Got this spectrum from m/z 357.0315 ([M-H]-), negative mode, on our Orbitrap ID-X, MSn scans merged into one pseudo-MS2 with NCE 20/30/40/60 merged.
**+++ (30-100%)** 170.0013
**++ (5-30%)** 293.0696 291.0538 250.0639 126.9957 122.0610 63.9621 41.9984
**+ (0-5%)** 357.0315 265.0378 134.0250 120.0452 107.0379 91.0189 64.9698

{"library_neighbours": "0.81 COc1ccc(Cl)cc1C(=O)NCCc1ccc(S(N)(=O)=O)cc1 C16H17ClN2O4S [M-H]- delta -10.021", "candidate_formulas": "C12H17ClF2N2O2S2 (-0.1 ppm), C14H15ClN2O5S (-0.7 ppm), C12H17ClFO7P (+0.9 ppm), C8H18F3N2O4PS2 (-2.8 ppm), C10H13F6O5P (-4.8 ppm); 85 CHNOPSFCl formulas within 5 ppm", "formula": "C14H15ClN2O5S", "fragments": "291.0538 C14H12ClN2O3-, 250.0639 C13H13ClNO2-, 170.0013 C7H5ClNO2-, 126.9957 C6H4ClO-, 41.9984 CNO-", "diagnostic_ions": "41.9984 = cyanate", "smiles": "S1(=O)(=O)CCC(C(N)=O)C12CN(C(=O)c1ccc(Cl)c(O)c1)C2"}
